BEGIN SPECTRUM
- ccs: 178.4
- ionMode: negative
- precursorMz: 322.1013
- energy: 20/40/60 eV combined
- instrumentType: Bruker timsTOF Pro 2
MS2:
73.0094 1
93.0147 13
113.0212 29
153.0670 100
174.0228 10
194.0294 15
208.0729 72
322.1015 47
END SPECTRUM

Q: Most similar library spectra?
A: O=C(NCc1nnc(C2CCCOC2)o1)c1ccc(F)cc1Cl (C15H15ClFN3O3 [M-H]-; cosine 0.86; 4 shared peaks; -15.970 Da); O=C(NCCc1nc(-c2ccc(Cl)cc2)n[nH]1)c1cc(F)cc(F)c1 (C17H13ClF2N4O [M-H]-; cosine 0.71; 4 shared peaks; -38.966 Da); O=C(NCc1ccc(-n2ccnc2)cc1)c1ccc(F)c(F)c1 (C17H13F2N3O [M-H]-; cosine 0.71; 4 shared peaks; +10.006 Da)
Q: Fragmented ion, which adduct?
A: [M-H]-
Q: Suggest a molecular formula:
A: C15H15F2N3O3
Q: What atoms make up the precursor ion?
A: C15H14F2N3O3-
Q: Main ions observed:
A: 208.0729 C9H10N3O3-; 153.0670 C7H9N2O2-; 113.0212 C6H3F2-; 93.0147 C6H2F-
Q: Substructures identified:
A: amide; benzene ring; aryl fluoride
Q: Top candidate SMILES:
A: Fc1cccc(C(=O)NCc2nnc(C3CCCOC3)o2)c1F
